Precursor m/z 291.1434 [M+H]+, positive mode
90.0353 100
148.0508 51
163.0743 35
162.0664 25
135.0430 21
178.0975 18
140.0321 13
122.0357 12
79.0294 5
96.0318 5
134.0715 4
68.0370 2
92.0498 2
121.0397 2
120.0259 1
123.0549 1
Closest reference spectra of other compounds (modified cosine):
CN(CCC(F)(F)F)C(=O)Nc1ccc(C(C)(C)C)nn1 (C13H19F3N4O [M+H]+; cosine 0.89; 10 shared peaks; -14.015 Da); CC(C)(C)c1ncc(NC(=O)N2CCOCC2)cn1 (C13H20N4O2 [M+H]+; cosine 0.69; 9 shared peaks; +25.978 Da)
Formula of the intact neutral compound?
C12H17F3N4O
Main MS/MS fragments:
178.0975 C9H12N3O+, 162.0664 C8H8N3O+, 148.0508 C7H6N3O+, 140.0321 C4H5F3NO+, 134.0715 C7H8N3+, 122.0357 C5H4N3O+, 79.0294 C4H3N2+
What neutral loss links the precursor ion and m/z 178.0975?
C3H6F3N
What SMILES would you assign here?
CN(CC(F)(F)F)C(=O)Nc1ccc(C(C)(C)C)nn1
Instrument:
Bruker timsTOF Pro 2
Energy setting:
60 eV
CCS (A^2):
166.5
